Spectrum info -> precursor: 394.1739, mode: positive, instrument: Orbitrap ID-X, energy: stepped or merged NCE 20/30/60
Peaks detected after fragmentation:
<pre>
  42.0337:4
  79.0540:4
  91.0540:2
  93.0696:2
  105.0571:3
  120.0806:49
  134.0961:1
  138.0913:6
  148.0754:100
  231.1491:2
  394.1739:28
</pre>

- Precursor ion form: [M+H]+
- What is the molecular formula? C20H22F3N3O2
- SMILES: CN(C)c1cccc(C(=O)N2CCC(COc3cccc(C(F)(F)F)n3)C2)c1
